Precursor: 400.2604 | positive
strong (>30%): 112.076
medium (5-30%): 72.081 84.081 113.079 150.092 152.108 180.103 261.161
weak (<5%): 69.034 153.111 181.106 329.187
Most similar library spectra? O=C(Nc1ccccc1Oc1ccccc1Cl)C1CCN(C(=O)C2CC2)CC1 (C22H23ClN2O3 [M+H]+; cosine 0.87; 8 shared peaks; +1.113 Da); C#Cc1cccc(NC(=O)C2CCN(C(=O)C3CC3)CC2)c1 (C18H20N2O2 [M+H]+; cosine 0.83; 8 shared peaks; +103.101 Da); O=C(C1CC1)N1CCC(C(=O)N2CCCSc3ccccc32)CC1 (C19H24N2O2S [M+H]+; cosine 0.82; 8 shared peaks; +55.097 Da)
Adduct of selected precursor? [M+H]+
Formula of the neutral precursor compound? C23H33N3O3
Parent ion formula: C23H34N3O3+
Identify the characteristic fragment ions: 84.081 = tetrahydropyridinium (piperidine type)
RDBE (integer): 9
Compound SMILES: COc1cccc(C(CNC(=O)C2CCN(C(=O)C3CC3)CC2)N2CCCC2)c1
Instrument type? Bruker timsTOF Pro 2
CE: 40 eV
Collision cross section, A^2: 190.9
